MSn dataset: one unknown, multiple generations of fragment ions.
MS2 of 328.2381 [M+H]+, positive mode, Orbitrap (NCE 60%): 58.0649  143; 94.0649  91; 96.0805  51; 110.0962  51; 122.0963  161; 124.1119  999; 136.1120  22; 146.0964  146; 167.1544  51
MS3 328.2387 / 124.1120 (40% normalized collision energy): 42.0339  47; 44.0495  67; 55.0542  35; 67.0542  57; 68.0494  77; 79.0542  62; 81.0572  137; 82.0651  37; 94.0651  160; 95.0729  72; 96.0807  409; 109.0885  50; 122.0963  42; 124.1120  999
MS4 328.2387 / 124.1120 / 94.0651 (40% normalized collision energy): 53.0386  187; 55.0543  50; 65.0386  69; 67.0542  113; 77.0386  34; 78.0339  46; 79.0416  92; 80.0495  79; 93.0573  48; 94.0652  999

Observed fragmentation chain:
C20H30N3O+, minus C12H16N2O gives C8H14N+, minus C2H6 gives C6H8N+
Q: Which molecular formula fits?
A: C20H29N3O
Q: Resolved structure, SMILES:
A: CN1CCCC2(CCN(CC(=O)Nc3ccc4c(c3)CCC4)C2)C1
